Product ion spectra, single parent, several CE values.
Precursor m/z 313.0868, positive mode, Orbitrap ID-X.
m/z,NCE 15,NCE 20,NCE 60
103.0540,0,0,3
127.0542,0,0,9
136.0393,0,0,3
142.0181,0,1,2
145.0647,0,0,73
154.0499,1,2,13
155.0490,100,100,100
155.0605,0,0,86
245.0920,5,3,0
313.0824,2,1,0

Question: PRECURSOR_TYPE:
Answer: [M+H]+
Question: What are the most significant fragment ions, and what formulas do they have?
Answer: 155.0490 C11H7O+
Question: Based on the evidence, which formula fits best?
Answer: C14H12N6OS
Question: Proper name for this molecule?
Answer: N-[(2-methyltetrazol-5-yl)carbamothioyl]naphthalene-2-carboxamide
Question: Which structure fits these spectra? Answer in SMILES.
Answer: c12ccccc1ccc(C(=O)NC(=S)Nc1nnn(C)n1)c2
